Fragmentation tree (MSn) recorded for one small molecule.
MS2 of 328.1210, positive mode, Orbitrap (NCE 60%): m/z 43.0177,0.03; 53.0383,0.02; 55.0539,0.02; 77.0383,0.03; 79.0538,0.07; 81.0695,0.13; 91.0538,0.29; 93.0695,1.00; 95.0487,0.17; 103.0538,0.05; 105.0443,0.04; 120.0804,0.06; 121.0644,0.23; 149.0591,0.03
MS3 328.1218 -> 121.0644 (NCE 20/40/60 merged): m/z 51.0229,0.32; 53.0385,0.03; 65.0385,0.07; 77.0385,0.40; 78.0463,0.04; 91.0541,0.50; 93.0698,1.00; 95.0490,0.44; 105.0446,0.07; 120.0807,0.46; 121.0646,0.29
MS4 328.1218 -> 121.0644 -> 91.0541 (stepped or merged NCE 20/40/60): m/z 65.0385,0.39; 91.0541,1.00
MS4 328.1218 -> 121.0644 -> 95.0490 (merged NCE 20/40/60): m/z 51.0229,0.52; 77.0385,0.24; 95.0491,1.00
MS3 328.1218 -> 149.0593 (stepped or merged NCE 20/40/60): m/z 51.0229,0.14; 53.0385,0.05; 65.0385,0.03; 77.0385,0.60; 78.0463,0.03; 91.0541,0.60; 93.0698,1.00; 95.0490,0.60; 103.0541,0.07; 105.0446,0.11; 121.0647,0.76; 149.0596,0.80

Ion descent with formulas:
C15H22NO5S+ -(C7H13NO4S)-> C8H9O+ -(CH2O)-> C7H7+
C15H22NO5S+ -(C7H13NO4S)-> C8H9O+ -(C2H2)-> C6H7O+
C15H22NO5S+ -(C6H13NO3S)-> C9H9O2+
Q: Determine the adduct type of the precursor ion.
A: [M+H]+
Q: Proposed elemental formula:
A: C15H21NO5S
Q: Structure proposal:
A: Cc1cccc(C(NS(=O)(=O)CC2CCCCO2)C(=O)O)c1
